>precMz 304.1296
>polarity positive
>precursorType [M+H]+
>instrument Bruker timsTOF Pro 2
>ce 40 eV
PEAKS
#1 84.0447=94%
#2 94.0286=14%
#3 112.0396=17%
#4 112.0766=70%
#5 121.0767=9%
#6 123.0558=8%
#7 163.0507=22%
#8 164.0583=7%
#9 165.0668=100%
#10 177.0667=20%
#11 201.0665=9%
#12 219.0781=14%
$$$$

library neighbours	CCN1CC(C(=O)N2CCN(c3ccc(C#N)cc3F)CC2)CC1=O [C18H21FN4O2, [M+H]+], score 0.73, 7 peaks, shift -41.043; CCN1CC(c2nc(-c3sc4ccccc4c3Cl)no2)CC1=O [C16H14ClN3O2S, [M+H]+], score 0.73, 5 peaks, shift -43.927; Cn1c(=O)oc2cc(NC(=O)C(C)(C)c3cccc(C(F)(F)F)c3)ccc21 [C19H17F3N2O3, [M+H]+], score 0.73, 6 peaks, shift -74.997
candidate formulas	C8H23ClN5O3P (-1.3 ppm), C15H17N3O4 (+1.4 ppm), C16H18FN3S (+5.9 ppm), C13H16F3N3O2 (+9.4 ppm); 37 CHNOPSFCl formulas within 10 ppm
formula	C15H17N3O4
fragments	219.0781 C11H11N2O3+; 177.0667 C9H9N2O2+; 165.0668 C8H9N2O2+; 163.0507 C8H7N2O2+; 112.0766 C6H10NO+; 112.0396 C5H6NO2+; 94.0286 C5H4NO+; 84.0447 C4H6NO+
smiles	CCN1CC(C(=O)Nc2ccc3c(c2)oc(=O)n3C)CC1=O
